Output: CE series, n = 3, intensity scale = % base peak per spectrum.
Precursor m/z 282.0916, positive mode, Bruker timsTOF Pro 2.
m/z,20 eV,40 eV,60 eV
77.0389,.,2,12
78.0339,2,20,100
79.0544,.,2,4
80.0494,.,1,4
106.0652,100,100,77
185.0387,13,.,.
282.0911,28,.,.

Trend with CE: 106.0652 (C7H8N+) dominant early, 78.0339 (C5H4N+) dominant late.
Question: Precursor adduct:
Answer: [M+H]+
Question: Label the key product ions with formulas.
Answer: 185.0387 C7H9N2O2S+, 106.0652 C7H8N+, 78.0339 C5H4N+, 77.0389 C6H5+
Question: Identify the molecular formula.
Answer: C12H15N3O3S
Question: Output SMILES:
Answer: O=S(=O)(NC(C)c1ccccn1)c1c(C)noc1C
Question: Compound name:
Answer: 3,5-dimethyl-N-[1-(pyridin-2-yl)ethyl]-1,2-oxazole-4-sulfonamide
